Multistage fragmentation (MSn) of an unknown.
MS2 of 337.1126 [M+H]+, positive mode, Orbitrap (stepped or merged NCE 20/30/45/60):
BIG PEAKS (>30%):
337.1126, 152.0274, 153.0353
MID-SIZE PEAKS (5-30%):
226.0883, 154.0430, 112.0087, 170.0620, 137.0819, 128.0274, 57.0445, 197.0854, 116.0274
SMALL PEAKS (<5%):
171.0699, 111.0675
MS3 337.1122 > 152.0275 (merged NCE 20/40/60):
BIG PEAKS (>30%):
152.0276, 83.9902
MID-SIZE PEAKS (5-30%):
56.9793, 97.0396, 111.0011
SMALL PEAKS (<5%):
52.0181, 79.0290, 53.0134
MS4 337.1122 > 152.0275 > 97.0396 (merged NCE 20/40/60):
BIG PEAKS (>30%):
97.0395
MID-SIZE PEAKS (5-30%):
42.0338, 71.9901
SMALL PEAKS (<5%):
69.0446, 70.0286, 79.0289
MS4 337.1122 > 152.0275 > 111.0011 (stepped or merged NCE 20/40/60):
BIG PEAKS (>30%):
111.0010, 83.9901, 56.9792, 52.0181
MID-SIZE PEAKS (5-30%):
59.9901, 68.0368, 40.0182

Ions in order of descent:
C15H18FN4O2S+ -(C9H12FNO2)-> C6H6N3S+ -(C2H3N)-> C4H3N2S+
What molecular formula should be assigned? C15H17FN4O2S
Structure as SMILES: c1cccc(F)c1OC(C)C(=O)NC1CN(c2nnc(C)s2)C1
